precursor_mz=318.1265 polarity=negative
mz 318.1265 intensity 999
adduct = [M-H]-
neutral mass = 319.1339
formula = C18H22ClNO2
instrument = Orbitrap ID-X
collision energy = NCE 20%
